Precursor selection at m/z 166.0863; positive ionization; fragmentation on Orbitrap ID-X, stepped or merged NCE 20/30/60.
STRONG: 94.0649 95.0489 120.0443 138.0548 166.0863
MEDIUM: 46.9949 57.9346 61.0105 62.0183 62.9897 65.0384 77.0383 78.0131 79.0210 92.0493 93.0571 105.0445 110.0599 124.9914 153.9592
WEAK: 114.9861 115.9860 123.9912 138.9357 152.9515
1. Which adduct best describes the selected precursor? [M+H]+
2. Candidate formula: C9H11NO2
3. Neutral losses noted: C2H4 (ethylene) to 138.0548; C2H6O (ethanol) to 120.0443
4. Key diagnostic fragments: 77.0383 = phenyl
5. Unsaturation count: 5
6. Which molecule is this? benzocaine
7. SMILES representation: CCOC(=O)c1ccc(N)cc1
